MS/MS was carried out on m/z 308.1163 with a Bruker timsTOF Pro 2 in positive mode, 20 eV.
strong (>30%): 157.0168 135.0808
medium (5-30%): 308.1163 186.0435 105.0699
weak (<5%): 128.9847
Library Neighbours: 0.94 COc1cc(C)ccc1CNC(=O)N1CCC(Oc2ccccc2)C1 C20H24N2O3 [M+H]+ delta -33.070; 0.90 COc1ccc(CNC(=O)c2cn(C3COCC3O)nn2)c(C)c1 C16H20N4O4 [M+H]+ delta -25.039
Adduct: [M+H]+
Candidate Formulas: C15H18ClN3O2 (+0.9 ppm), C8H18ClN9S (-1.4 ppm), C11H16F3N5S (+3.8 ppm), C12H18FNO7 (+7.5 ppm); 41 CHNOPSFCl formulas within 10 ppm
Formula: C15H18ClN3O2
Rdbe: 8
Groups: amide, methoxy, benzene ring, pyrazole, aryl chloride
Smiles: CCn1ncc(Cl)c1C(=O)NCc1cccc(OC)c1C
